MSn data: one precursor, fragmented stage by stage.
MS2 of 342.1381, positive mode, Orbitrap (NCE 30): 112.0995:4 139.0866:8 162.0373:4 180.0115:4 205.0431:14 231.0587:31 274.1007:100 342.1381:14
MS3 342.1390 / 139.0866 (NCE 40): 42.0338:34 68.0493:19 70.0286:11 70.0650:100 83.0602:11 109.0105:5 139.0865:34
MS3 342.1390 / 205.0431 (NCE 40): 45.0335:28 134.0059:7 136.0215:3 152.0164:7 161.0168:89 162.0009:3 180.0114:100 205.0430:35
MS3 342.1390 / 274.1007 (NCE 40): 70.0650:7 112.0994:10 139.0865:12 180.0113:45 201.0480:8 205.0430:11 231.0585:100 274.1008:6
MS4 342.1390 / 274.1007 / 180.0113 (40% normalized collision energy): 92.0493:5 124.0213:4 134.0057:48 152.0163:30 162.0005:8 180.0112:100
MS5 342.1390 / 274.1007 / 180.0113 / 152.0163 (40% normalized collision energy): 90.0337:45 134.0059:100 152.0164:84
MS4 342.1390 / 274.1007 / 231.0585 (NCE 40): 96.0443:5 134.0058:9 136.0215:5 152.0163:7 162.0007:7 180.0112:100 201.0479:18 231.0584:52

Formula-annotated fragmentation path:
C17H20N5OS+, minus C10H9N3S gives C7H11N2O+
C17H20N5OS+, minus C7H11N3 gives C10H9N2OS+
C17H20N5OS+, minus C3H4N2 gives C14H16N3OS+, minus C2H5N gives C12H11N2OS+
Adduct: [M+H]+
Formula: C17H19N5OS
Smiles: O=C(c1nc2ccccc2s1)N1CCN(CCn2cccn2)CC1
